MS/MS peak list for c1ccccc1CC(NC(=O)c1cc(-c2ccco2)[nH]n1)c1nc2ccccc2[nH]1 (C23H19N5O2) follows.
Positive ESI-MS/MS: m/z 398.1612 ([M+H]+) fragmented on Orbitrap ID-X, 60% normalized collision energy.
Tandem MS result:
dominant: [221.1075 [C15H13N2+]]
intermediate: [219.0918 [C15H11N2+],206.0839,179.0451,146.0710 [C8H8N3+],119.0601 [C7H7N2+],103.0540 [C8H7+],92.0491]
minor: [220.0997 [C15H12N2+]]
